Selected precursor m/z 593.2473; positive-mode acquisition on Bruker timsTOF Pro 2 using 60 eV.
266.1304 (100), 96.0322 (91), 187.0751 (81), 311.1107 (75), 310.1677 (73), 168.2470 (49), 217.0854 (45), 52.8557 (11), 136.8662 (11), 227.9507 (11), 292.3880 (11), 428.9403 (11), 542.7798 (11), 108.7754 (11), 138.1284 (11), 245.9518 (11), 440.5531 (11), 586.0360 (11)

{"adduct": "[2M+Na]+", "formula": "C13H17F2N3O2", "fragments": "266.1304 C13H17FN3O2+", "smiles": "Cc1noc(C2CN(C(=O)C3CCCC(F)(F)C3)C2)n1"}
